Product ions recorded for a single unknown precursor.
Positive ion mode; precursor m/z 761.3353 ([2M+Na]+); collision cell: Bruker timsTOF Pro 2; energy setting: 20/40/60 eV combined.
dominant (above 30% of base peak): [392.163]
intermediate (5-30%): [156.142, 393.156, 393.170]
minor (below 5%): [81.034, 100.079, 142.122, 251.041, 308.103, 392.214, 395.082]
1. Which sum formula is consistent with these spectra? C17H27N3O4S
2. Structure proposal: CC(=O)Nc1ccc(S(=O)(=O)NCC(C(C)C)N2CCOCC2)cc1
3. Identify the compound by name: N-(4-{[3-methyl-2-(morpholin-4-yl)butyl]sulfamoyl}phenyl)acetamide
